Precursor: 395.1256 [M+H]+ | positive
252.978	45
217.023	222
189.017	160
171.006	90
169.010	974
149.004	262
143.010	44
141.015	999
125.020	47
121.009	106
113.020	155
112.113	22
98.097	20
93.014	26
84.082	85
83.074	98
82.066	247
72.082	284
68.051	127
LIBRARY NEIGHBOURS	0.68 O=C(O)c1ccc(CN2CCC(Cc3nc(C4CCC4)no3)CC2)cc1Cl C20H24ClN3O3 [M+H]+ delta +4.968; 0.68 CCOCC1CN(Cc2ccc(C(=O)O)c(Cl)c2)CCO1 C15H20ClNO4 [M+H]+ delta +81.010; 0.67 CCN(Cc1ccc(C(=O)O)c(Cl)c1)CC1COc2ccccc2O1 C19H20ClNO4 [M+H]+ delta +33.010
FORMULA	C16H21F3N2O4S
RDBE	6
NAME	4-[(3-{[ethyl(methyl)amino]methyl}pyrrolidin-1-yl)sulfonyl]-2-(trifluoromethyl)benzoic acid
SMILES	CCN(C)CC1CCN(S(=O)(=O)c2ccc(C(=O)O)c(C(F)(F)F)c2)C1
INSTRUMENT	Bruker timsTOF Pro 2
COLLISION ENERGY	60 eV
CCS	187.9
